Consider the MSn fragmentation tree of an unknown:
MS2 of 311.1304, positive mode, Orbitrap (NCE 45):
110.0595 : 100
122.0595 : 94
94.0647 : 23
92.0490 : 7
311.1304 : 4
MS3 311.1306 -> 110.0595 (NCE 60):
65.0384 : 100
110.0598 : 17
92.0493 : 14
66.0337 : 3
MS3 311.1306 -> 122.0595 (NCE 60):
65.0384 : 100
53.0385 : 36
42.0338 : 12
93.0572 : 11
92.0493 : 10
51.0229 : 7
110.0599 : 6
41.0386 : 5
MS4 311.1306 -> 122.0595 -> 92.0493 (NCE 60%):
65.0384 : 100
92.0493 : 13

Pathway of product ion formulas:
C17H16FN4O+ -(C11H8FN3)-> C6H8NO+
C17H16FN4O+ -(C10H8FN3)-> C7H8NO+ -(CH2O)-> C6H6N+
{"adduct": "[M+H]+", "formula": "C17H15FN4O", "smiles": "c1(-c2ncnc(NCc3cccnc3OC)c2F)ccccc1"}
